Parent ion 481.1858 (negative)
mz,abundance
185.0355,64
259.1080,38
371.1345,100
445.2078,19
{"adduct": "[M+Cl]-", "formula": "C22H30N4O6", "fragments": "445.2078 C22H29N4O6-, 371.1345 C18H19N4O5-, 259.1080 C14H15N2O3-, 185.0355 C10H5N2O2-", "class": "Benzene and substituted derivatives / Phenylcarbamic acid esters", "smiles": "CC(C)(C)OC(=O)Nc1ccc(-c2cc(C(=O)NCCCCCCC(=O)NO)no2)cc1", "instrument": "Orbitrap ID-X", "collision_energy": "NCE 20%"}
